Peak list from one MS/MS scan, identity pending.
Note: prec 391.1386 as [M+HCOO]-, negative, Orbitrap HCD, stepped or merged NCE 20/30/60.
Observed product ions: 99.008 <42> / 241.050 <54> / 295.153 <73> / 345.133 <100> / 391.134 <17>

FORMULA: C19H22O6
GROUPS: phenol; alcohol; methoxy; benzene ring
SMILES: COc1cc2c(cc1O)C(c1ccc(O)c(O)c1)C(CO)C(CO)C2
NAME: Isotaxiresinol
REPORTED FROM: Taxus wallichiana, Taxus cuspidata, Taxus baccata
